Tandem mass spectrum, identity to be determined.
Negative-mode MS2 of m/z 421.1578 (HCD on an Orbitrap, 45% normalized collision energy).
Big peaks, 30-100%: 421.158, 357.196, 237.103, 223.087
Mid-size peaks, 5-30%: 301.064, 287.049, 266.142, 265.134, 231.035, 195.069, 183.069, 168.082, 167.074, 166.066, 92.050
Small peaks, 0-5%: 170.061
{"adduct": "[M-H]-", "formula": "C24H26N2O3S", "smiles": "CCCCN(Cc1ccccc1)C(=O)c1ccc(S(=O)(=O)Nc2ccccc2)cc1"}
